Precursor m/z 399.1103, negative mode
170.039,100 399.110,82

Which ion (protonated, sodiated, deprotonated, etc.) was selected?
[M-H]-
What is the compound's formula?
C17H19F3N4O2S
Annotated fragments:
170.039 C6H8N3OS-
SMILES:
C1CCC(c2nnc(NC(=O)NCC(C)c3ccc(C(F)(F)F)cc3)s2)O1
MS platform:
Bruker timsTOF Pro 2
Collision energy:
20 eV
CCS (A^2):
200.3
